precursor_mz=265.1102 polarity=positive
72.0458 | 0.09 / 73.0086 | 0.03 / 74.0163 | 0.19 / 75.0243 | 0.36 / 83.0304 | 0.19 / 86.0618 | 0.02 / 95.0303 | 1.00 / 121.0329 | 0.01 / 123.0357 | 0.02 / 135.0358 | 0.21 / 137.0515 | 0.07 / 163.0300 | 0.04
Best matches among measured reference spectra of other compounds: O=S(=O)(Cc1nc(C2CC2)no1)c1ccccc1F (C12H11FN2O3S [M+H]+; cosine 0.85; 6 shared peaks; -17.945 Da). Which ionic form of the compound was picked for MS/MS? [M+H]+. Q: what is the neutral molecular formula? C12H13FN4O2. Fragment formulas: 163.0300 C8H4FN2O+; 137.0515 C7H6FN2+; 135.0358 C7H4FN2+; 95.0303 C6H4F+; 72.0458 C3H6NO+. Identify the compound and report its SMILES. c1(-c2noc(NCC(=O)N(C)C)n2)ccc(F)cc1. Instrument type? Bruker timsTOF Pro 2. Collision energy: 60 eV. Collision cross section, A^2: 159.3.
